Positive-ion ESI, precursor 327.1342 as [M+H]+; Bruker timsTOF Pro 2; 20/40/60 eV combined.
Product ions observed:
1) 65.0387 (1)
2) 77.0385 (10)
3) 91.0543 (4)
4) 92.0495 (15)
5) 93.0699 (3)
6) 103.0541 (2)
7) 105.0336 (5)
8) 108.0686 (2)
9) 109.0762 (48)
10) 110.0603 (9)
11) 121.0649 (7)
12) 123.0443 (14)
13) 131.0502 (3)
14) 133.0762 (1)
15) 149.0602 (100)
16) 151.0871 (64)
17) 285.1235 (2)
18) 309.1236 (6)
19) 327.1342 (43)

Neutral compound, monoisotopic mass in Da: 326.1267. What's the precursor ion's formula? C18H19N2O4+. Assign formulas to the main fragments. 151.0871 C8H11N2O+; 149.0602 C9H9O2+; 123.0443 C7H7O2+; 109.0762 C6H9N2+; 92.0495 C6H6N+. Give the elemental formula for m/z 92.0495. C6H6N+. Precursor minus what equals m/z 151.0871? C10H8O3. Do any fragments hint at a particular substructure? 91.0543 = benzyl/tropylium; 77.0385 = phenyl. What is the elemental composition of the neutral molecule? C18H18N2O4. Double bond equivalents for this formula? 11. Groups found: amide; benzene ring. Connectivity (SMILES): CC(=O)Nc1cccc(NC(=O)Cc2ccc3c(c2)OCCO3)c1.
